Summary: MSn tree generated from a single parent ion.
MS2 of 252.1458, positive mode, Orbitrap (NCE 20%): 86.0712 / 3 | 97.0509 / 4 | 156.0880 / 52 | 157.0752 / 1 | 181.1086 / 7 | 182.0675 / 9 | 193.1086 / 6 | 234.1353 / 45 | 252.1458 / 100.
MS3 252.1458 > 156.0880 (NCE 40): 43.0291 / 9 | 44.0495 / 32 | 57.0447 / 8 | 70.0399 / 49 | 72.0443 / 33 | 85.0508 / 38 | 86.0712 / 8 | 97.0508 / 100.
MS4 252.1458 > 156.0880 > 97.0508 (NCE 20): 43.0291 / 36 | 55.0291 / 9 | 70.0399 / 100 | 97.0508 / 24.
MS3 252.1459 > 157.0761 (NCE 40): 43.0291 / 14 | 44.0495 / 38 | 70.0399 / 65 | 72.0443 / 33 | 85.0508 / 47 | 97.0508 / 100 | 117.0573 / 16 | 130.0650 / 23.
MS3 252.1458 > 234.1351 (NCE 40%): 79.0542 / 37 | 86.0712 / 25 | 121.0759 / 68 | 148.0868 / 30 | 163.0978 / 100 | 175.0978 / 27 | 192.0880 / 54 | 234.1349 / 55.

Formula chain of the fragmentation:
C11H18N5O2+ -(C6H8O)-> C5H10N5O+ -(C2H5NO)-> C3H5N4+
C11H18N5O2+ -(H2O)-> C11H16N5O+
adduct: [M+H]+
formula: C11H17N5O2
smiles: CNC(=O)Cn1cnc(NC(=O)CCC2CC2)n1
